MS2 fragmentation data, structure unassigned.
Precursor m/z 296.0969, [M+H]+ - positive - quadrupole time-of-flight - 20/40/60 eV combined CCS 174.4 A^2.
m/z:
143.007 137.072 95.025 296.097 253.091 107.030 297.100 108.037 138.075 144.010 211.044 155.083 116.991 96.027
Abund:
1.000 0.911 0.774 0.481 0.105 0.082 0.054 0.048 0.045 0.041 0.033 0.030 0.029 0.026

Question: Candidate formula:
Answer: C14H15ClFN3O
Question: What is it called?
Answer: N-[(4-chloro-2-fluorophenyl)methyl]-1-(propan-2-yl)-1H-imidazole-4-carboxamide
Question: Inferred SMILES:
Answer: CC(C)n1cnc(C(=O)NCc2ccc(Cl)cc2F)c1
